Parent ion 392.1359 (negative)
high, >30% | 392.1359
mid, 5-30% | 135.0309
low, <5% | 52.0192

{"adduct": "[M+Cl]-", "neutral_mass": "357.1664", "formula": "C17H22F3N3O2", "smiles": "O=C(NCC1CCN(CC(F)(F)F)C1)NC1c2ccccc2CC1O", "instrument": "Orbitrap ID-X, MSn scans merged into one pseudo-MS2", "collision_energy": "stepped or merged NCE 15/20/40/60"}
